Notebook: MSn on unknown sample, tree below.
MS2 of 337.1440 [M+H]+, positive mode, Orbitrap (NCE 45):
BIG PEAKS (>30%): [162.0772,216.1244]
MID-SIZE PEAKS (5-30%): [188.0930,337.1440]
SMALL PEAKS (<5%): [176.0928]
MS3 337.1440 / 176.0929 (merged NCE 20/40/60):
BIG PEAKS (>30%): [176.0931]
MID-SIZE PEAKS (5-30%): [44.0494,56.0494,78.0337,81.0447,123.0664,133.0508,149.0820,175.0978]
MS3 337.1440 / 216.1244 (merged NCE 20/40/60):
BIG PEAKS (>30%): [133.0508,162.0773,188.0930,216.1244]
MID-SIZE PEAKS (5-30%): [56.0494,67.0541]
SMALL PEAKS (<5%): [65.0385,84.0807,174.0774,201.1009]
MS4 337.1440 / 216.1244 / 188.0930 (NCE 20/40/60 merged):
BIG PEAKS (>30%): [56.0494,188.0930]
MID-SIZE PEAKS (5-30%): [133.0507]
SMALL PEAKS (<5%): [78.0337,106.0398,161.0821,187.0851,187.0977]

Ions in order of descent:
C14H21N6O2S+, minus C6H11NO2S gives C8H10N5+
C14H21N6O2S+, minus C3H7NO2S gives C11H14N5+, minus C2H4 gives C9H10N5+
Formula: C14H20N6O2S
Smiles: Cn1ncc2c(N3CCC(NS(=O)(=O)C4CC4)CC3)ncnc21
